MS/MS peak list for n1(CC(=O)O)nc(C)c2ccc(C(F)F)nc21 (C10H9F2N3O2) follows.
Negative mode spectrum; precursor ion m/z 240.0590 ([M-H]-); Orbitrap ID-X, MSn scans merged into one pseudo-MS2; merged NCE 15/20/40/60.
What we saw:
peak_mz,Relative
64.019,0.04
88.019,0.25
108.025,0.08
115.030,0.11
128.032,0.15
135.036,0.24
140.025,0.08
141.033,0.03
143.042,0.07
144.056,0.25
155.049,0.06
156.057,0.06
161.039,0.05
175.055,0.21
176.063,0.66
181.045,0.07
194.053,0.05
195.061,0.05
196.069,1.00
240.059,0.12
